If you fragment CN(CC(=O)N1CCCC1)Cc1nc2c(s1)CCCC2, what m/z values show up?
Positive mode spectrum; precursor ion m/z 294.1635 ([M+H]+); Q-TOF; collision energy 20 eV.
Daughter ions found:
+++ (> 30 %): 143.1187 [C7H15N2O+],152.0536 [C8H10NS+],195.0960 [C10H15N2S+],294.1637 [C15H24N3OS+] | ++ (5–30 %): 155.1191 [C8H15N2O+],223.0907 [C11H15N2OS+]
Collision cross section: 170.5
